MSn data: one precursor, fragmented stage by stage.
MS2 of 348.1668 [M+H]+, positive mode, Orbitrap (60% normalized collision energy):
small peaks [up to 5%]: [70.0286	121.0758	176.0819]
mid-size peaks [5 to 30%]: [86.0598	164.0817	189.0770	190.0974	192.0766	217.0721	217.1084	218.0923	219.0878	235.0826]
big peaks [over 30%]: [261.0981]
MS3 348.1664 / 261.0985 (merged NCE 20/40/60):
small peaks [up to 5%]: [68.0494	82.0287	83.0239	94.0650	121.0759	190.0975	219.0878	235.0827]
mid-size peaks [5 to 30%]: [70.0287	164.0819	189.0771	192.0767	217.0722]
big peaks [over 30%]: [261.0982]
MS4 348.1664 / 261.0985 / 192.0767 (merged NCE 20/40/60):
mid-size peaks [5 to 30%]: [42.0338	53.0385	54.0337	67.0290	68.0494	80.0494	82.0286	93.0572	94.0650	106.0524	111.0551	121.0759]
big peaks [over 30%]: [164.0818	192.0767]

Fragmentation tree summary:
C16H22N5O4+, minus C4H9NO gives C12H13N4O3+
1. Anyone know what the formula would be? C16H21N5O4
2. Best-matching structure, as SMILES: Cc1oc2nc3c(c(=O)n(CCN4CCOCC4)c(=O)n3C)n2c1C
